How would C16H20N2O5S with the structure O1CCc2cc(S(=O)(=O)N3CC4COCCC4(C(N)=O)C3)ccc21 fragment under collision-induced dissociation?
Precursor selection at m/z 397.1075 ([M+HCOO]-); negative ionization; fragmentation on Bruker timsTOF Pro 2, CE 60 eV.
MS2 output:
INTENSE [over 30%]: 118.0429 [C8H6O-] 183.0107 [C8H7O3S-] 198.0230 [C8H8NO3S-] 134.0366 [C8H6O2-]
MODERATE [5 to 30%]: 278.0852 [C14H16NO3S-] 182.0055
FAINT [up to 5%]: 134.0405 351.0943 79.9586 [O3S-]
CCS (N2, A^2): 181.8
